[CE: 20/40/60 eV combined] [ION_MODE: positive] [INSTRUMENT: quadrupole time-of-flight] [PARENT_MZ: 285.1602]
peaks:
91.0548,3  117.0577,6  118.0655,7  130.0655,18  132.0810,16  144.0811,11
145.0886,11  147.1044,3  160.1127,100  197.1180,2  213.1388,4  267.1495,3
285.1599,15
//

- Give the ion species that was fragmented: [M+H]+
- Which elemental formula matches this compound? C17H20N2O2
- Top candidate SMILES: CC1(C)CN(Cc2noc3c2COCC3)c2ccccc21
